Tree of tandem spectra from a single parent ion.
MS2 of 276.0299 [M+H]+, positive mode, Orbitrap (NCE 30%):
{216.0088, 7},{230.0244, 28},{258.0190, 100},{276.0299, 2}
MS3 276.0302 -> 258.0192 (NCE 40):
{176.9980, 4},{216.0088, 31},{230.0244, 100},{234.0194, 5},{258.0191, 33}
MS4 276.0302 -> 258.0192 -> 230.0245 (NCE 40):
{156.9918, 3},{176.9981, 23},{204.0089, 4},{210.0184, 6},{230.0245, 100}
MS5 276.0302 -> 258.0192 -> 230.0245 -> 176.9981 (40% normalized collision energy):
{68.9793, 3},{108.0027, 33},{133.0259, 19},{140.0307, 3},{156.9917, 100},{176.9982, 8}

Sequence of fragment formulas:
C11H9F3NO2S+ -(H2O)-> C11H7F3NOS+ -(CO)-> C10H7F3NS+ -(C3H3N)-> C7H4F3S+
formula	C11H8F3NO2S
smiles	O=C(O)CCc1nc2cc(C(F)(F)F)ccc2s1
